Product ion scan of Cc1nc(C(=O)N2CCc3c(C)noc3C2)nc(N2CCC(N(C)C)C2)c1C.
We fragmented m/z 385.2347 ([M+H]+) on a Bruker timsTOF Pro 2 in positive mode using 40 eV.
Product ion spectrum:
122.0605 54
174.1030 53
176.1168 20
191.0934 10
191.1301 22
203.0937 10
203.1298 12
204.1374 100
219.1251 11
219.1611 44
231.1246 18
300.1462 11
312.1658 20
340.1779 22
357.2213 26
385.2357 21
